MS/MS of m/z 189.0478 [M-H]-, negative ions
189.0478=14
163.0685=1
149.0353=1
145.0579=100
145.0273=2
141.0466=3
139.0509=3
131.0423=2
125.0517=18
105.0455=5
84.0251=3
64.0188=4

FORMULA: C7H8F2N2O2
FRAGMENTS: 145.0579 C6H7F2N2-; 125.0517 C6H6FN2-; 105.0455 C6H5N2-
SMILES: FC(F)c1c(C(=O)O)c(C)nn1C
INSTRUMENT: Orbitrap ID-X
COLLISION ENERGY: NCE 20
